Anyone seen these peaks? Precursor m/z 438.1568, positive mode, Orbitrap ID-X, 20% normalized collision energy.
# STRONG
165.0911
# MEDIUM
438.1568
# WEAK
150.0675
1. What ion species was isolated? [M+H]+
2. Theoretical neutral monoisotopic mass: 437.1499
3. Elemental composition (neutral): C22H20FN5O4
4. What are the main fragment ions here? 165.0911 C10H13O2+
5. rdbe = 15
6. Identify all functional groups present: methoxy; benzene ring; pyrimidine; aryl fluoride
7. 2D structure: COc1ccc(CCNc2ncc3c(=O)n(-c4cccc(F)c4)c(=O)[nH]c3n2)cc1OC
